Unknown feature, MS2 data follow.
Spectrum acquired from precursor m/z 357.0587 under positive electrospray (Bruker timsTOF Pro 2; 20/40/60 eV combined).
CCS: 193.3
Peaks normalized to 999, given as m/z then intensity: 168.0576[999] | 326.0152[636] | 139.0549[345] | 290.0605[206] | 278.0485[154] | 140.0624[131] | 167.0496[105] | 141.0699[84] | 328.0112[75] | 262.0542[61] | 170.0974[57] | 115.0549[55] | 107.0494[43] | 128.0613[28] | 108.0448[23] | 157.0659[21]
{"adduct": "[M+H]+", "precursor_ion": "C14H17N2O5S2+", "formula": "C14H16N2O5S2", "rdbe": "8", "smiles": "CNS(=O)(=O)c1ccc(Oc2ccc(S(=O)(=O)NC)cc2)cc1"}
